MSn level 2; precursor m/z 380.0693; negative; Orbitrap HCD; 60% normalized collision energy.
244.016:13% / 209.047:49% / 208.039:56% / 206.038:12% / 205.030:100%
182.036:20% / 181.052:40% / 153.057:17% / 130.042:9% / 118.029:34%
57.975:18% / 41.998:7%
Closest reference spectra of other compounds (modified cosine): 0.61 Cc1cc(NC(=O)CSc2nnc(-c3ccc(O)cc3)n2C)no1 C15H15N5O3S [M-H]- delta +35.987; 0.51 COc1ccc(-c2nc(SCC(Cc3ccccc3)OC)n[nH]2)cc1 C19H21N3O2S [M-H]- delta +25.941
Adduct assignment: [M-H]-
Formula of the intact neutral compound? C21H16ClNO4
Assigned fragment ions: 244.016 C13H7ClNO2-; 209.047 C13H7NO2-; 41.998 CNO-
Functional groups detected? carboxylic acid, amide, benzene ring, aryl chloride
Give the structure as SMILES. O=C(Nc1ccc(Cl)c(C(=O)O)c1)c1ccc(OCc2ccccc2)cc1
